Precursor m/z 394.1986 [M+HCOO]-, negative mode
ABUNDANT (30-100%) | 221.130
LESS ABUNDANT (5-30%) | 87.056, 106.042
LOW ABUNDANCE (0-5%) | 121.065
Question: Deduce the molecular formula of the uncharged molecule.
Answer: C18H27N3O4
Question: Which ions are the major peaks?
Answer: 221.130 C12H17N2O2-; 121.065 C8H9O-; 87.056 C3H7N2O-
Question: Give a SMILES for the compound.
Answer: O=C(NCC1CCCO1)NC(C)C(=O)NCCc1ccc(OC)cc1
Question: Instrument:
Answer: Bruker timsTOF Pro 2
Question: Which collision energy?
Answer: 40 eV
Question: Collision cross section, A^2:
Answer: 195.7
